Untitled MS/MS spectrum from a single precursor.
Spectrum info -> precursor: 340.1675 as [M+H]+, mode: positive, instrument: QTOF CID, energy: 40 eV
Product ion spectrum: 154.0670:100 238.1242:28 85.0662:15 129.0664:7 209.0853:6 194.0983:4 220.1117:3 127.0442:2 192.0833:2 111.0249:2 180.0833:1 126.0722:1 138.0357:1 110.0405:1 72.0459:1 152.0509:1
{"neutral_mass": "339.1594", "precursor_ion": "C16H23FN3O4+", "fragments": "238.1242 C13H17FNO2+; 209.0853 C11H12FNO2+; 194.0983 C11H13FNO+; 154.0670 C8H9FNO+; 129.0664 C5H9N2O2+; 85.0662 C5H9O+", "formula": "C16H22FN3O4", "rdbe": "7", "groups": "amide; aniline nitrogen; urea; benzene ring; aryl fluoride", "smiles": "CNC(=O)NC(=O)C(C)Nc1cc(F)ccc1OCC1CCCO1"}
